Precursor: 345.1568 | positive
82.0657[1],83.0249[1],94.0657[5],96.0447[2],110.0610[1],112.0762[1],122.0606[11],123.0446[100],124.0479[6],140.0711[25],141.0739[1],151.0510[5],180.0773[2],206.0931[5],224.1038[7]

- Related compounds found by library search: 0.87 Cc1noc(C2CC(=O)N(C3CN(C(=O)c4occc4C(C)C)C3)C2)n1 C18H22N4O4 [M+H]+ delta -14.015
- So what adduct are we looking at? [M+H]+
- Formula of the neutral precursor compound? C17H20N4O4
- Substructures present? amide; lactam; furan
- Structure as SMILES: Cc1noc(C2CC(=O)N(C3CN(C(=O)c4oc(C)cc4C)C3)C2)n1
- Instrument: Bruker timsTOF Pro 2
- Which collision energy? 40 eV
- Collision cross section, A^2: 182.7
